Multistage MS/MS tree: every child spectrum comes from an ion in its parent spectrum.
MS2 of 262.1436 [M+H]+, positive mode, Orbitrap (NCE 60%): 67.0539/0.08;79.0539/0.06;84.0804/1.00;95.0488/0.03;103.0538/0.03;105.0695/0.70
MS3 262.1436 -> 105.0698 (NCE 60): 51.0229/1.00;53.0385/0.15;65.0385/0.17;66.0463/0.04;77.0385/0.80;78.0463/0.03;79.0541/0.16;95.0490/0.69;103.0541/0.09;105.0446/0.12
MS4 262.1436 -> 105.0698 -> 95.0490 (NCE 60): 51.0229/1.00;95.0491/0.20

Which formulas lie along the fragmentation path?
C15H20NO3+ -(C7H11NO3)-> C8H9+
Question: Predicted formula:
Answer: C15H19NO3
Question: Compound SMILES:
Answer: Cc1cccc(CC(=O)NC2(C(=O)O)CCCC2)c1
